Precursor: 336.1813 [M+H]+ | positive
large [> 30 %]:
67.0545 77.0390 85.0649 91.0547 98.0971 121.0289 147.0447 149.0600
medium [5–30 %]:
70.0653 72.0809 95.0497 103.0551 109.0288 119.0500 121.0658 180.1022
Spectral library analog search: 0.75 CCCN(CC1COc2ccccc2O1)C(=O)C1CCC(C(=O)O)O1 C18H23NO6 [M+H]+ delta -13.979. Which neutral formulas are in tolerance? C19H21N5O (-1.8 ppm), C18H25NO5 (+2.2 ppm), C16H27F2NO2S (+2.9 ppm); 26 CHNOPSFCl formulas within 10 ppm. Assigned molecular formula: C18H25NO5. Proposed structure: CC(OCC1CCCO1)C(=O)N(C)CC1COc2ccccc2O1. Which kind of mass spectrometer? Bruker timsTOF Pro 2. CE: 60 eV. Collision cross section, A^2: 174.7.
